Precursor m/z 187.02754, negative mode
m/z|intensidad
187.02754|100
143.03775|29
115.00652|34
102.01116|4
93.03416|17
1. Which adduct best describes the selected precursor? [M-H]-
2. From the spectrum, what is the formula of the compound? C7H9ClN2O2
3. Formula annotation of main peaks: 143.03775 C6H8ClN2-; 115.00652 C4H4ClN2-
4. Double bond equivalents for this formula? 4
5. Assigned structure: C(C)(C(=O)O)n1cc(Cl)c(C)n1
6. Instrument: Orbitrap ID-X
7. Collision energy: 20% (normalized)
